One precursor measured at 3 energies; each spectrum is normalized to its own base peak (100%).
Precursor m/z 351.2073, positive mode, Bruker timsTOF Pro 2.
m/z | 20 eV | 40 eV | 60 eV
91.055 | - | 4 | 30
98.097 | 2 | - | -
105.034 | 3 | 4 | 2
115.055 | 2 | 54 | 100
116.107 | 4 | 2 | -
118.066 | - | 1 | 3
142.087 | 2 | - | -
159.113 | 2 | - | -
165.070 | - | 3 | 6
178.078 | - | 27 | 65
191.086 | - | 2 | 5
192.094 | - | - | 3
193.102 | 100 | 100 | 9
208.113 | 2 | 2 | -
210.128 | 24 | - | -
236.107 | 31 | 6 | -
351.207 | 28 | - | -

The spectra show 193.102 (C15H13+) as the strongest signal at low energy, with 115.055 (C9H7+) taking its place at high energy.
Precursor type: [M+H]+. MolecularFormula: C22H26N2O2. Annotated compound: N-[2-(oxolan-3-yl)ethyl]-3-phenyl-1,2,3,4-tetrahydroisoquinoline-2-carboxamide. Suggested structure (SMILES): O=C(NCCC1CCOC1)N1Cc2ccccc2CC1c1ccccc1.
